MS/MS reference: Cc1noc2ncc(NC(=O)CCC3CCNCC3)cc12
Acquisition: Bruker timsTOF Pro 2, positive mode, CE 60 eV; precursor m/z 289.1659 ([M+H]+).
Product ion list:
ms2 = [(77.0397, 43), (79.0554, 32), (80.0139, 32), (80.0507, 36), (81.0459, 45), (91.0552, 20), (94.0659, 25), (95.0613, 26), (96.0816, 27), (107.0250, 36), (109.0403, 27), (120.0570, 28), (121.0405, 100), (122.0971, 33), (148.0511, 72), (150.0669, 44)]
CCS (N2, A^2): 177.2
